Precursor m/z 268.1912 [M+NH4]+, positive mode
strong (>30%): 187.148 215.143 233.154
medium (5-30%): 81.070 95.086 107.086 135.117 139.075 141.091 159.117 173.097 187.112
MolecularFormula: C15H22O3. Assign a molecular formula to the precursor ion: C15H26NO3+. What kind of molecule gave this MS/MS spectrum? Terpene lactones. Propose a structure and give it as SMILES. C=CC(C)(O)CCC=C(C)C1CC=C(C)C(=O)O1. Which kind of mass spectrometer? Orbitrap ID-X. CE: NCE 15%.
